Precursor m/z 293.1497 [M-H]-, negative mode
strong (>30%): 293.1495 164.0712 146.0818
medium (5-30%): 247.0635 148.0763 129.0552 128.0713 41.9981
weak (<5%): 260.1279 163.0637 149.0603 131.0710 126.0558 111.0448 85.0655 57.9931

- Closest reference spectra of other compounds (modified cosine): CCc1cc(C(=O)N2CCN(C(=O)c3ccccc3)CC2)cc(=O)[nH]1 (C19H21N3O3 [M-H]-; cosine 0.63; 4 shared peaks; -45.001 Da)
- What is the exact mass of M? 294.1580
- What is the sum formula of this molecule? C15H22N2O4
- Assigned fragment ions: 164.0712 C9H10NO2-; 148.0763 C9H10NO-; 146.0818 C6H12NO3-; 131.0710 C6H11O3-; 129.0552 C6H9O3-; 128.0713 C6H10NO2-; 111.0448 C6H7O2-; 41.9981 CNO-
- Which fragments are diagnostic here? 41.9981 = cyanate
- What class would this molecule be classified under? Benzene and substituted derivatives / Benzoic acids and derivatives
- Write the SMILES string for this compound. Cc1cc(C)cc(C(=O)NOCCCCCC(=O)NO)c1
- Instrument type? Orbitrap ID-X
- Energy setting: NCE 20
